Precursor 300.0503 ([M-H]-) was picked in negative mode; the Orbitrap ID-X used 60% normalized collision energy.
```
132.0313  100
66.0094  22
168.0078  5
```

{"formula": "C10H12ClN5O4", "class": "Nucleosides, nucleotides, and analogues / Purine nucleosides", "np_class": "Carbohydrates / Nucleosides / Purine nucleos(t)ides", "groups": "alcohol, imidazole, pyrimidine, aryl chloride", "smiles": "Nc1nc(Cl)nc2c1ncn2C1OC(CO)C(O)C1O", "name": "2-Chloroadenosine", "reported_from": "Ophiocordyceps sinensis"}
